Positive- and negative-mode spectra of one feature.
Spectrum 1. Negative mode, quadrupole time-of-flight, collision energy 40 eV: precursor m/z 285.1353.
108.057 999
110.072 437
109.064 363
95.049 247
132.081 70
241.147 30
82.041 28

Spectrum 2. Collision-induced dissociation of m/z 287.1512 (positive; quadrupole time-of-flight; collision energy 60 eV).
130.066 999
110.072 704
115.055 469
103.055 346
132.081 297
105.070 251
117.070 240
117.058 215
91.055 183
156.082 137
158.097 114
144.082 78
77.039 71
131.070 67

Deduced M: 286.1426 from 285.1353 as [M-H]-; 286.1439 from 287.1512 as [M+H]+.
1. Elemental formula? C15H18N4O2
2. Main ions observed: from the [M+H]+ precursor, 132.081 C9H10N+; 130.066 C9H8N+; 115.055 C9H7+; 110.072 C5H8N3+; 103.055 C8H7+
3. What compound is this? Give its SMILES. Cc1n[nH]c(C(C)N2Cc3ccccc3C(C(=O)O)C2)n1
